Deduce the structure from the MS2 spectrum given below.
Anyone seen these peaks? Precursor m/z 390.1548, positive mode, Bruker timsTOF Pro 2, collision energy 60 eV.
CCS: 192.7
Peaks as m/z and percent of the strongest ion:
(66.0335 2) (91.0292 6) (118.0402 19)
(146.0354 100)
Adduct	[M+H]+
Fragments	146.0354 C7H4N3O+; 118.0402 C6H4N3+; 91.0292 C5H3N2+
Formula	C19H18F3N5O
Smiles	O=C(c1cnn2cccnc12)N1CCN(Cc2cccc(C(F)(F)F)c2)CC1
Name	1-{pyrazolo[1,5-a]pyrimidine-3-carbonyl}-4-{[3-(trifluoromethyl)phenyl]methyl}piperazine
